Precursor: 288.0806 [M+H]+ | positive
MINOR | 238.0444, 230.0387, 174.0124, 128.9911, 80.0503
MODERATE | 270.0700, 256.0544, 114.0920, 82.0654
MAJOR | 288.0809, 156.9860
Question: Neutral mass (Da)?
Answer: 287.0724
Question: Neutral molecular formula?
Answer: C13H15ClFNO3
Question: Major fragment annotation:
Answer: 270.0700 C13H14ClFNO2+, 256.0544 C12H12ClFNO2+, 230.0387 C10H10ClFNO2+, 156.9860 C7H3ClFO+, 114.0920 C6H12NO+, 82.0654 C5H8N+
Question: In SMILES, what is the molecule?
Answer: c1(F)cccc(C(=O)N2CC(OC)CC2CO)c1Cl
Question: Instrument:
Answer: Bruker timsTOF Pro 2
Question: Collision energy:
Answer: 20 eV
Question: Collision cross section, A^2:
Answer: 157.1
